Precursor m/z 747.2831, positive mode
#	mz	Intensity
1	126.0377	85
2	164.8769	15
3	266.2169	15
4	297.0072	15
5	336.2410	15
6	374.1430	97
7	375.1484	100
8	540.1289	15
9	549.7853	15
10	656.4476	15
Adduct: [2M+H]+
Formula: C18H20FN5OS
Fragments: 126.0377 C6H8NS+
Smiles: c1(C(=O)NCCc2ncc(C)s2)nc(CCC)n(-c2ccccc2F)n1
Name: 1-(2-fluorophenyl)-N-[2-(5-methyl-1,3-thiazol-2-yl)ethyl]-5-propyl-1H-1,2,4-triazole-3-carboxamide
Instrument: Bruker timsTOF Pro 2
Collision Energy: 40 eV
Ccs: 252.1
